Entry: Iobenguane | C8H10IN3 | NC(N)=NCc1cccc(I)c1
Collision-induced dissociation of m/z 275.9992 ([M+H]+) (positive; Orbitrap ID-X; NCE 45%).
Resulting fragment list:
[
90.0461 : 28 (C7H6+)
216.9512 : 100 (C7H6I+)
]
